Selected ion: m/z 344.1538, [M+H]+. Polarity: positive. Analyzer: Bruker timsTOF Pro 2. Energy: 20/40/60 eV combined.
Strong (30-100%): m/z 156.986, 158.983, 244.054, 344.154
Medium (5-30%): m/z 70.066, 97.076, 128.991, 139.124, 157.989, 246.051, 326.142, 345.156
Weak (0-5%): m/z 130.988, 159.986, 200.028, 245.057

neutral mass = 343.1463
precursor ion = C16H24ClFN3O2+
fragments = 244.054 C11H12ClFNO2+, 156.986 C7H3ClFO+, 128.991 C6H3ClF+
formula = C16H23ClFN3O2
rdbe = 6
groups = amide, alcohol, tertiary amine, benzene ring, piperazine, aryl fluoride, aryl chloride
smiles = CN1CCN(CC(O)CN(C)C(=O)c2cccc(F)c2Cl)CC1
